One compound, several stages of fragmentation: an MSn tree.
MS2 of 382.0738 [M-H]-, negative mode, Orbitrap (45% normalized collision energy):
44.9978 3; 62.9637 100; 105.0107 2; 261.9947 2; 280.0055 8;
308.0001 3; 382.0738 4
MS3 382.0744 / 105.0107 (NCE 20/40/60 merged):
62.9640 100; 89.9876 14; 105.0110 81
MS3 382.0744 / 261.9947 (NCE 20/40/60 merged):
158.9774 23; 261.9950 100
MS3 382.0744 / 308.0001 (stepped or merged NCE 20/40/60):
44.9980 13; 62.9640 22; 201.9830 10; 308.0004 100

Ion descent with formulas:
C15H23Cl2NO4P-, minus C12H17Cl2NO2 gives C3H6O2P-
C15H23Cl2NO4P-, minus C5H12O3 gives C10H11Cl2NOP-
C15H23Cl2NO4P-, minus C4H10O gives C11H13Cl2NO3P-
{"formula": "C15H24Cl2NO4P", "class": "Halobenzenes", "smiles": "CCOC(OCC)P(=O)(O)CCCNCc1ccc(Cl)c(Cl)c1"}
